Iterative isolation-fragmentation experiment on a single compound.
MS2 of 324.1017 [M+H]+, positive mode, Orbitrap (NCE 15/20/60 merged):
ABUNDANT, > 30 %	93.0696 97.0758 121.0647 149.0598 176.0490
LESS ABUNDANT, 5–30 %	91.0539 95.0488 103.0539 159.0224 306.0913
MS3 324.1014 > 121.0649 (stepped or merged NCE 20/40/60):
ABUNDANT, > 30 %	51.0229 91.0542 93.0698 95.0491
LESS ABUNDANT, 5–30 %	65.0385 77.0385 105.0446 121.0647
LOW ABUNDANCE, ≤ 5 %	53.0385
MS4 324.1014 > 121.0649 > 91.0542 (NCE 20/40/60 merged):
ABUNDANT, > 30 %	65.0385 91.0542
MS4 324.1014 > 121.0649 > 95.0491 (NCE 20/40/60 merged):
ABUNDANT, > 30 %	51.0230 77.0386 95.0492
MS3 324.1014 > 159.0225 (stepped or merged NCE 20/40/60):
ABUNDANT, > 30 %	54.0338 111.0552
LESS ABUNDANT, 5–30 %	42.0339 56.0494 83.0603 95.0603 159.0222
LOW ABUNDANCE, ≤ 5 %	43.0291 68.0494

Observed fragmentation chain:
C14H18N3O4S+ -(C6H9N3O3S)-> C8H9O+ -(CH2O)-> C7H7+
C14H18N3O4S+ -(C6H9N3O3S)-> C8H9O+ -(C2H2)-> C6H7O+
C14H18N3O4S+ -(C9H11NO2)-> C5H7N2O2S+
1. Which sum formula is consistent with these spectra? C14H17N3O4S
2. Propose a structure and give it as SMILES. Cc1cnn(C)c1S(=O)(=O)NCc1ccccc1CC(=O)O
